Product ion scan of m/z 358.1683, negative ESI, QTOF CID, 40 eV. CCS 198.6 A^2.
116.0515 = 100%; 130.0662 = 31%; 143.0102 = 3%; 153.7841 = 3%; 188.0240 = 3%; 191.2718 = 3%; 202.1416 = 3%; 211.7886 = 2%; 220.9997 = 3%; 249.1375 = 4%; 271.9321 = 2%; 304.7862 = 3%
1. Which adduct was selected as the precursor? [M-H]-
2. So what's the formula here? C18H22FN5O2
3. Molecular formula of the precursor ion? C18H21FN5O2-
4. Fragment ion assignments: 249.1375 C12H17N4O2-
5. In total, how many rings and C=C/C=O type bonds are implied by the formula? 10
6. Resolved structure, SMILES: CC(=O)N1CCC(C)(C(=O)Nc2nnn(Cc3ccccc3F)c2C)C1
